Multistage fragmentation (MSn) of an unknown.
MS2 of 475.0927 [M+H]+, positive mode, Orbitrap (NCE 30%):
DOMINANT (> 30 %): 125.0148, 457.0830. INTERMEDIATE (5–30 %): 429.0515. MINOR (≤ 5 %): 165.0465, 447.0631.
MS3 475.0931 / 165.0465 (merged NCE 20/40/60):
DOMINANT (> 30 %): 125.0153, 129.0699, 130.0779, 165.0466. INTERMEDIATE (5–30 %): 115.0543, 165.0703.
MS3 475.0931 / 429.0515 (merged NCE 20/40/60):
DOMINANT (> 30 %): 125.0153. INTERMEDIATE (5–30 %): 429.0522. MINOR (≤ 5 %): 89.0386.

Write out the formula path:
C22H21Cl2N4O4+, minus C2H6O gives C20H15Cl2N4O3+
{"formula": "C22H20Cl2N4O4", "smiles": "Cn1c(=O)n(CCCO)c(=O)c2c1nc(Oc1cccc(Cl)c1)n2Cc1ccc(Cl)cc1"}
